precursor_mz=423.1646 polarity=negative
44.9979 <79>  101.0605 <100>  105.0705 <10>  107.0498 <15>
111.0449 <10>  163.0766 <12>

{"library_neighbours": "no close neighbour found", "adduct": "[M+HCOO]-", "formula": "C20H26O7", "fragments": "163.0766 C10H11O2-, 111.0449 C6H7O2-, 107.0498 C7H7O-, 105.0705 C8H9-, 101.0605 C5H9O2-, 44.9979 CHO2-", "class": "Terpene lactones", "np_class": "Terpenoids / Sesquiterpenoids", "smiles": "C=C1C(=O)OC2C1CC(=O)C(C)C(O)(C(=O)C=CC)C2OC(=O)C(C)CC", "reported_from": "Ratibida columnifera", "instrument": "Orbitrap ID-X", "collision_energy": "NCE 60%"}
